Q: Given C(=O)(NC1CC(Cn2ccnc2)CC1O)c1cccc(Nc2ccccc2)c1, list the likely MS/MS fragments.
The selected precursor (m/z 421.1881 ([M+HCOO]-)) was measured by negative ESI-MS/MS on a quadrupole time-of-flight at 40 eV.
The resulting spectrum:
```text
(375.184,100) = C22H23N4O2-
(211.088,44) = C13H11N2O-
(357.172,39) = C22H21N4O-
(307.146,34) = C19H19N2O2-
(305.130,24)
(373.168,23)
(67.031,12) = C3H3N2-
(196.077,10) = C13H10NO-
(168.082,10) = C12H10N-
(289.134,9) = C19H17N2O-
(252.090,8) = C15H12N2O2-
(223.088,5) = C14H11N2O-
(279.151,4) = C18H19N2O-
```
CCS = 209.0
